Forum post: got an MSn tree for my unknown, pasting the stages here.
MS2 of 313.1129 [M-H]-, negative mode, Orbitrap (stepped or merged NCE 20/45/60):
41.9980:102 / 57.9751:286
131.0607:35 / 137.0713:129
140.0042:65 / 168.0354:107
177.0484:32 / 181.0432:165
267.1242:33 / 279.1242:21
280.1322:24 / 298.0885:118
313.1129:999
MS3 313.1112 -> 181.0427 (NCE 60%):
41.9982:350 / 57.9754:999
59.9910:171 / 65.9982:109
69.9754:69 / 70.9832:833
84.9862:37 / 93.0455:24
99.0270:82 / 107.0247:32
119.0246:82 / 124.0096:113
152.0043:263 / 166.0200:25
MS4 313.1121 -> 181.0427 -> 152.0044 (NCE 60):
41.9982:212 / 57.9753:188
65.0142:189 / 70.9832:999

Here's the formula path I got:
C16H17N4OS- -(C8H8N2)-> C8H9N2OS- -(C2H5)-> C6H4N2OS-
1. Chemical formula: C16H18N4OS
2. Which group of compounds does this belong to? Benzimidazoles
3. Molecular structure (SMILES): CCCc1cc(=O)nc(SCc2nc3ccccc3n2C)[nH]1
